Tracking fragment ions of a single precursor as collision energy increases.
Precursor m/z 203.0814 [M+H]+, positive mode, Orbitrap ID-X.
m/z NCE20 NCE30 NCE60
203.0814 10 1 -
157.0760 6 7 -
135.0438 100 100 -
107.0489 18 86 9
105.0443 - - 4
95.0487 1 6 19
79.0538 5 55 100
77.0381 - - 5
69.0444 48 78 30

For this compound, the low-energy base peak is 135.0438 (C8H7O2+) and the high-energy base peak is 79.0538 (C6H7+).
Formula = C11H10N2O2
Name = 2-phenyl-2-(1H-pyrazol-1-yl)acetic acid
Smiles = O=C(O)C(c1ccccc1)n1cccn1
